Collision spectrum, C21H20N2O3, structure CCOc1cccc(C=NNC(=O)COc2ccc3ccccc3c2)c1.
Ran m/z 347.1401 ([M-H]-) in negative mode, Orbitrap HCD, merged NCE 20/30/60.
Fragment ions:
strong (>30%): 143.0499 [C10H7O-] 200.0719 [C12H10NO2-]
medium (5-30%): 111.0562 142.0660 289.1356 [C19H17N2O-] 347.1415 [C21H19N2O3-]
weak (<5%): 145.0045
